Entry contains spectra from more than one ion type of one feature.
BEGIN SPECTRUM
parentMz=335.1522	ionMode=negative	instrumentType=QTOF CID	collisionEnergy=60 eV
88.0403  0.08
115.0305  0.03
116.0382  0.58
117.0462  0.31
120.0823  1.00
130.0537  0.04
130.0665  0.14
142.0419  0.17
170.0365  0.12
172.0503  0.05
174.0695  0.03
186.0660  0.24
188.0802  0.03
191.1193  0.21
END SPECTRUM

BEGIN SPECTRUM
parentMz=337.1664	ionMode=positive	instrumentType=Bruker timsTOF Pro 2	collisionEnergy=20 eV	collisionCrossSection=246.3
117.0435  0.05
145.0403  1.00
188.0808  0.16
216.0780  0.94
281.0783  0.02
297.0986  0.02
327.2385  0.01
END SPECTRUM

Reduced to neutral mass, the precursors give 336.1595 from 335.1522 as [M-H]-; 336.1591 from 337.1664 as [M+H]+.
Question: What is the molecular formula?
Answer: C19H20N4O2
Question: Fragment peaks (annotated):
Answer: from the [M+H]+ precursor, 216.0780 C11H10N3O2+; 188.0808 C10H10N3O+; 145.0403 C8H5N2O+; 117.0435 C7H5N2+
Question: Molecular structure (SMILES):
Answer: CCc1ccccc1NC(=O)CN(C)C(=O)c1ccc2[nH]cnc2c1
